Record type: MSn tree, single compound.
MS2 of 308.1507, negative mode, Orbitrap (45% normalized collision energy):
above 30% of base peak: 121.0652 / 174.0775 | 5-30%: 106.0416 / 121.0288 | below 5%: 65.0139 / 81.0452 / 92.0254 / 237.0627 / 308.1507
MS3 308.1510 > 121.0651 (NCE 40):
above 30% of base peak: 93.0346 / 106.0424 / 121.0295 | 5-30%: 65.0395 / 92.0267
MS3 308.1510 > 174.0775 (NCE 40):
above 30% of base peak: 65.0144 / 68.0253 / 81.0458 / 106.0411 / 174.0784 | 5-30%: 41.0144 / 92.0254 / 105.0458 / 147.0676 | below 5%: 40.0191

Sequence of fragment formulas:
C17H18N5O- -(C9H9N5)-> C8H9O-
C17H18N5O- -(C9H10O)-> C8H8N5-
adduct: [M-H]-
formula: C17H19N5O
smiles: COc1cccc(CCNc2cc(-n3ccnc3C)ncn2)c1
